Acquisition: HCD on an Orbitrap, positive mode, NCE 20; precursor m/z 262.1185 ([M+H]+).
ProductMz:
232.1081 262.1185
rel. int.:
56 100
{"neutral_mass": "261.1113", "candidate_formulas": "C11H17F2N3S (+0.4 ppm), C13H15N3O3 (-0.5 ppm), C7H16N7O2P (+3.5 ppm), C8H15F4N3O2 (+4.5 ppm), C10H16FN3O4 (-4.8 ppm); 9 CHNOPSFCl formulas within 5 ppm", "formula": "C13H15N3O3", "fragments": "232.1081 C12H14N3O2+", "smiles": "CCC1(c2nc(-c3ccncc3OC)no2)COC1", "name": "4-[5-(3-ethyloxetan-3-yl)-1,2,4-oxadiazol-3-yl]-3-methoxypyridine"}
